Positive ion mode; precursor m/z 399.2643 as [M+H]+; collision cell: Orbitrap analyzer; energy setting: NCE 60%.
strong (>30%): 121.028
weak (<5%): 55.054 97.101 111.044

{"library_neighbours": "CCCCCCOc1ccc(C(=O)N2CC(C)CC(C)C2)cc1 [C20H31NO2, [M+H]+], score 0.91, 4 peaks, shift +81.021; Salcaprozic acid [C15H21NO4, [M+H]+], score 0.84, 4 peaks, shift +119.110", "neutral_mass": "398.2569", "formula": "C24H34N2O3", "smiles": "O=C(c1ccc(OCC2CCCCC2)cc1)N1CC2(CCNCC2)C2COCC21", "name": "rac-(3aR,6aS)-1-[4-(cyclohexylmethoxy)benzoyl]-hexahydrospiro[furo[3,4-b]pyrrole-3,4'-piperidine]"}
